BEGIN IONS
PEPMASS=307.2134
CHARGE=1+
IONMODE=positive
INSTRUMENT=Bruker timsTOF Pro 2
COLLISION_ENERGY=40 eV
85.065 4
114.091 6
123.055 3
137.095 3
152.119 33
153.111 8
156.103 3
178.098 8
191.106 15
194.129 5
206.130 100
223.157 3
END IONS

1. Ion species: [M+H]+
2. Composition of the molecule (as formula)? C16H26N4O2
3. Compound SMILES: CC(C)(C)C(=O)NCCC(=O)Nc1cnc(C(C)(C)C)nc1
